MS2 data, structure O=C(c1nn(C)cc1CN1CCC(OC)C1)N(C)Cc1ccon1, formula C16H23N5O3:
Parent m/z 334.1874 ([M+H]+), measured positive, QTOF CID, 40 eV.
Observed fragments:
233.104/215
190.062/239
162.067/292
148.088/43
135.057/38
134.072/31
123.056/1000
95.061/41
